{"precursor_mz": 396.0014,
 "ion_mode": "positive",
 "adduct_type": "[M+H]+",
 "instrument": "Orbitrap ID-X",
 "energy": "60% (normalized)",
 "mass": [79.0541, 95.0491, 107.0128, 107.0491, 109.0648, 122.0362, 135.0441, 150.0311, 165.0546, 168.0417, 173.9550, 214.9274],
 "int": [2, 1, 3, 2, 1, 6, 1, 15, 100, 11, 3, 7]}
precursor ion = C15H15BrN3O3S+
fragments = 214.9274 C6H4BrN2S+, 165.0546 C9H9O3+, 150.0311 C8H6O3+
formula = C15H14BrN3O3S
rdbe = 10
groups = amide; methoxy; aniline nitrogen; benzene ring; pyridine; aryl bromide
name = N-[(5-bromopyridin-2-yl)carbamothioyl]-2,6-dimethoxybenzamide
smiles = COc1cccc(OC)c1C(=O)NC(=S)Nc1ccc(Br)cn1
